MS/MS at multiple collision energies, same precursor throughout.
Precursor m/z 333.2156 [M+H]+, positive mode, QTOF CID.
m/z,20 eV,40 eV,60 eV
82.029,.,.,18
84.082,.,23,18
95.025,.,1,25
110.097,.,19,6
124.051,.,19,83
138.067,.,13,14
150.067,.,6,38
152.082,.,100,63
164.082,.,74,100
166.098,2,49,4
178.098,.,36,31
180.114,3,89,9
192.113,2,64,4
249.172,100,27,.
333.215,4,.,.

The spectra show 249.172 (C13H21N4O+) as the strongest signal at low energy, with 164.082 (C8H10N3O+) taking its place at high energy.
Note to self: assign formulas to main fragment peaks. 249.172 C13H21N4O+; 192.113 C10H14N3O+; 180.114 C9H14N3O+; 178.098 C9H12N3O+; 166.098 C8H12N3O+; 164.082 C8H10N3O+; 152.082 C7H10N3O+; 150.067 C7H8N3O+
Assigned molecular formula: C15H24N8O
Structure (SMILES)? CCOc1ccnc(N2CCCN(C(C)c3nnnn3C)CC2)n1
